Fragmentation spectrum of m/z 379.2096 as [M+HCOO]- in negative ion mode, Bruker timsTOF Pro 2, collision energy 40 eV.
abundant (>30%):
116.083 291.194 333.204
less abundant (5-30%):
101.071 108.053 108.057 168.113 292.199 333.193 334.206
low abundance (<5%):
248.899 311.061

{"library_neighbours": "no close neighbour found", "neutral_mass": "334.2117", "formula": "C16H26N6O2", "neutral_losses": "CH2O2 (formic acid from the adduct) to 333.204", "rdbe": "7", "groups": "amide; secondary amine; piperidine", "smiles": "c1cc(N2CCCC(NCC(=O)NCCNC(C)=O)C2)nnc1C"}
